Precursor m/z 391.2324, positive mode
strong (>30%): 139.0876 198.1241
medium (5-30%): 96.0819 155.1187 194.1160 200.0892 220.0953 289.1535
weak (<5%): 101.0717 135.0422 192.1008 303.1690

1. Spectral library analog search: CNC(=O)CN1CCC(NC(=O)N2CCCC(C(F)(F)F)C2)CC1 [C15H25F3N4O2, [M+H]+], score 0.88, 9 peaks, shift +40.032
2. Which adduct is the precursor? [M+H]+
3. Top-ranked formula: C18H29F3N4O2
4. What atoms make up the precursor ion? C18H30F3N4O2+
5. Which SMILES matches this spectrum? CNC(=O)CN1CCC(NC(=O)N2CCC(C(F)(F)F)C3(CCC3)C2)CC1
6. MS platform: Bruker timsTOF Pro 2
7. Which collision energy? 40 eV
8. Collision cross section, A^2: 193.4
